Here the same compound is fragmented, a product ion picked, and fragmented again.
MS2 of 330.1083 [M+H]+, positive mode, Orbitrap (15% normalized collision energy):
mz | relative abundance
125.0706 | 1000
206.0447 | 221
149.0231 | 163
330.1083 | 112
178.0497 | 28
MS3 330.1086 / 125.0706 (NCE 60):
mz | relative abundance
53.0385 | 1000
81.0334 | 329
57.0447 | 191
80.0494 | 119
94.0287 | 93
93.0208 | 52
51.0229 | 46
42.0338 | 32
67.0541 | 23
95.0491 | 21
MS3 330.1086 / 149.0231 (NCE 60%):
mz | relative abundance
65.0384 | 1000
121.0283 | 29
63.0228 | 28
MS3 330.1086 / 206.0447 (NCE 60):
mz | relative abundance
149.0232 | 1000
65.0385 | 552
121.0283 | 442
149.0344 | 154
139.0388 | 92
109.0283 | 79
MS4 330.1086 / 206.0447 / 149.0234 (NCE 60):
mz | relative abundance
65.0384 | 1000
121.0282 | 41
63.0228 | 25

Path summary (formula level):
C16H16N3O5+, minus C10H7NO4 gives C6H9N2O+
C16H16N3O5+, minus C8H11N3O2 gives C8H5O3+
C16H16N3O5+, minus C6H8N2O gives C10H8NO4+, minus C2H3NO gives C8H5O3+
1. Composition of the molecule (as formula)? C16H15N3O5
2. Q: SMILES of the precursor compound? CC(=NNC(=O)CNC(=O)c1ccc2c(c1)OCO2)c1ccco1
